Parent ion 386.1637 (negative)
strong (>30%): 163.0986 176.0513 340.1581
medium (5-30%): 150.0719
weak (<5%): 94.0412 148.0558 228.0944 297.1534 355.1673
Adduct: [M+HCOO]-
Formula: C18H20FN5O
Name: N-[(1R,2S)-2-(4-fluorophenyl)cyclopropyl]-4-(pyrazin-2-yl)piperazine-1-carboxamide
Smiles: C1C(NC(=O)N2CCN(c3cnccn3)CC2)C1c1ccc(F)cc1
Instrument: Bruker timsTOF Pro 2
Collision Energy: 20 eV
Ccs: 198.9
